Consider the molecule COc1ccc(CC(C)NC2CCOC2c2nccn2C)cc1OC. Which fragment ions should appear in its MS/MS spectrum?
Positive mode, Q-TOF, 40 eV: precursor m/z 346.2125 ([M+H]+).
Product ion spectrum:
95.0611:10[C5H7N2+] 123.0923:11[C7H11N2+] 136.0524:13[C6H6N3O+] 138.0682:15[C6H8N3O+] 147.0810:10[C10H11O+] 151.0773:100[C9H11O2+] 164.0838:25[C8H10N3O+] 179.1073:88[C11H15O2+]
CCS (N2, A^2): 177.7
